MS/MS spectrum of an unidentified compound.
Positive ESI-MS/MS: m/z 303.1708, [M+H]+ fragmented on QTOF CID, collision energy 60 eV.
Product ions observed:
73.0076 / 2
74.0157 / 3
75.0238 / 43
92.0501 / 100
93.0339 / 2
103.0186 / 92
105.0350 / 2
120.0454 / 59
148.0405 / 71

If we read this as [M+H]+, the neutral should be 303.1708 - 1.0073 = 302.1635 Da.
21 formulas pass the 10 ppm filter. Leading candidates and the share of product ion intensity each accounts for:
C10H22N8OS -0.7 ppm, 55%
C17H22N2O3 +1.6 ppm, 99%
C11H23N6O2P +5.0 ppm, 56%
C10H19FN8O2 +6.7 ppm, 55%
Final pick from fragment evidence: C17H22N2O3, at +1.6 ppm, RDBE 8.
Fragment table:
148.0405 C8H6NO2+, loss of C9H17NO
120.0454 C7H6NO+, loss of C10H17NO2
103.0186 C7H3O+, loss of C10H20N2O2
92.0501 C6H6N+, loss of C11H17NO3
75.0238 C6H3+, loss of C11H20N2O3
Cleavage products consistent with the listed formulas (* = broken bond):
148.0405 *C(=O)c1cccc(C(N)=O)c1
120.0454 *c1cccc(C(N)=O)c1
75.0238 *c1cccc(*)c1
Best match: NC(=O)c1cccc(C(=O)N2CCCC(OCC3CC3)C2)c1 [C17H22N2O3]
